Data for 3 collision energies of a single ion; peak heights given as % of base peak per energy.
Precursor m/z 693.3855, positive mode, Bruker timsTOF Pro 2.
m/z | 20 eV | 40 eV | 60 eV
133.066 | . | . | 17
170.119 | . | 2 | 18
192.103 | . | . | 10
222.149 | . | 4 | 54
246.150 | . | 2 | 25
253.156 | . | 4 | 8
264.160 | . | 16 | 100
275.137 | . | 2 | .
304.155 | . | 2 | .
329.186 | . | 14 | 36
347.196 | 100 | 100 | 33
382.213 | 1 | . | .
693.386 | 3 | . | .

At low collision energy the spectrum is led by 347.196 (C19H27N2O4+); at high energy, 264.160 (C15H22NO3+) takes over.
Q: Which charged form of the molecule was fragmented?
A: [2M+H]+
Q: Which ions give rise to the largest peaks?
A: 347.196 C19H27N2O4+, 329.186 C19H25N2O3+, 264.160 C15H22NO3+, 246.150 C15H20NO2+, 222.149 C13H20NO2+, 192.103 C11H14NO2+, 170.119 C9H16NO2+, 133.066 C9H9O+
Q: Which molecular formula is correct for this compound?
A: C19H26N2O4
Q: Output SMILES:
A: CC1(C)CN(C(=O)CC2CCC(=O)N2)CC(COc2ccccc2)O1
